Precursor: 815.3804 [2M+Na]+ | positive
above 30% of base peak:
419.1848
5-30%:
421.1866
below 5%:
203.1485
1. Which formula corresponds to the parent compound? C25H24N4O
2. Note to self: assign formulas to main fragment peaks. 419.1848 C25H24N4NaO+
3. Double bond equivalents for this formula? 16
4. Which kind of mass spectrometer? Bruker timsTOF Pro 2
5. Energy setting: 40 eV
6. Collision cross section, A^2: 276.9
